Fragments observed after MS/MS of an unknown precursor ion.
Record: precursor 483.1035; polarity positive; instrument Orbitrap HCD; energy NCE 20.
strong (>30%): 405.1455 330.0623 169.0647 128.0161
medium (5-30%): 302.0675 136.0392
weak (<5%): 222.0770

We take [M+H]+, so the intact neutral weighs 483.1035 - 1.0073 = 482.0962 Da.
238 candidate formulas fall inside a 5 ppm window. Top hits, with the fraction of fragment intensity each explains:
C16H17F2N10O2PS 0.0 ppm, 100%
C14H20F2N8O5S2 -0.8 ppm, 100%
C24H22N2O5S2 -1.6 ppm, 100%
Fragment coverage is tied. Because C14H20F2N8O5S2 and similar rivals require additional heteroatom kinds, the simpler C24H22N2O5S2 is chosen (-1.6 ppm; RDBE 15).
Breaking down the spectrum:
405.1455 C23H21N2O5+, loss of CH2S2
330.0623 C17H16NO2S2+, loss of C7H7NO3
302.0675 C16H16NOS2+, loss of C8H7NO4
222.0770 C11H12NO4+, loss of C13H11NOS2
169.0647 C12H9O+, loss of C12H14N2O4S2
136.0392 C7H6NO2+, loss of C17H17NO3S2
128.0161 C5H6NOS+, loss of C19H17NO4S
Product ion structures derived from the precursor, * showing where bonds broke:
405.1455 *C(=CC(C)=Cc1ccccc1)C(=O)N(*)CCCC(=O)Nc1ccc(C(=O)O)c(O)c1
330.0623 *C(=O)CCCN1C(=O)C(=CC(C)=Cc2ccccc2)SC1=S
302.0675 *CCCN1C(=O)C(=CC(C)=Cc2ccccc2)SC1=S
222.0770 *CCCC(=O)Nc1ccc(C(=O)O)c(O)c1
The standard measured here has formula C24H22N2O5S2 and structure CC(=Cc1ccccc1)C=C1SC(=S)N(CCCC(=O)Nc2ccc(C(=O)O)c(O)c2)C1=O.
